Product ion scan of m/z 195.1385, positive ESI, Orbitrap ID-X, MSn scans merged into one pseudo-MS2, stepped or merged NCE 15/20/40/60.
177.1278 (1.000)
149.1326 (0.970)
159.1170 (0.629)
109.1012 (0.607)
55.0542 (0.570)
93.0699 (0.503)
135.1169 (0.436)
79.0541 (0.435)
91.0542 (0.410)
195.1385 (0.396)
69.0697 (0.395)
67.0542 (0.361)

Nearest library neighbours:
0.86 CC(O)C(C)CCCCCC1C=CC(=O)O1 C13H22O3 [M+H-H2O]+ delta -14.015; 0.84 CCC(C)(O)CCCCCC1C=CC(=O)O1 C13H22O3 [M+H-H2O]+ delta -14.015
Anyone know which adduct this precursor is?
[M+H-H2O]+
What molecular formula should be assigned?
C12H20O3
functional_groups:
lactone; alcohol
Structure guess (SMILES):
CC(C)(O)CCCCCC1C=CC(=O)O1
Name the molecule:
5-(6-Methyl-6-hydroxyheptyl)furan-2(5H)-one
Producer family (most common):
Streptomycetaceae
